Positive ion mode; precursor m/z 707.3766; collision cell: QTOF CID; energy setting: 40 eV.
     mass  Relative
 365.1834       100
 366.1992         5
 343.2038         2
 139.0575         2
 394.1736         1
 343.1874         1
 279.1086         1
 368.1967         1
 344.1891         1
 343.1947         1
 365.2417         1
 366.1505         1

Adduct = [2M+Na]+
Formula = C20H26N2O3
Precursor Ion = C40H52N4NaO6+
Fragments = 365.1834 C20H26N2NaO3+
Rdbe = 9
